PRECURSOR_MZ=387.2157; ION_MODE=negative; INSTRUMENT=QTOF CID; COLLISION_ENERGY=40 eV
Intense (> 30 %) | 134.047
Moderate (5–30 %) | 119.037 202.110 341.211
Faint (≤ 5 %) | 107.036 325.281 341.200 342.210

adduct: [M+HCOO]-
formula: C18H26N6O
smiles: O=C(NC1CCCCCC1)C1CCN(c2ccc3nncn3n2)CC1
name: N-cycloheptyl-1-{[1,2,4]triazolo[4,3-b]pyridazin-6-yl}piperidine-4-carboxamide
